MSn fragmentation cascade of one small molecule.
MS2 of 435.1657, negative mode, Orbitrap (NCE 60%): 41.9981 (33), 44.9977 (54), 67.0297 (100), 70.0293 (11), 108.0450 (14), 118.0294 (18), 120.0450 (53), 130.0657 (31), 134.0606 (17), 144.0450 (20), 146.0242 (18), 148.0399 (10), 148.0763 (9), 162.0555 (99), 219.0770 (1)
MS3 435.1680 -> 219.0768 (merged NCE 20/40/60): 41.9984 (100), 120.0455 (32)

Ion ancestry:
C23H23N4O5- -(C12H12N2O2)-> C11H11N2O3-
Precursor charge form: [M+HCOO]-
Neutral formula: C22H22N4O3
Tentative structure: CC1Oc2ccccc2N(CC(=O)NCc2ccccc2Cn2ccnc2)C1=O
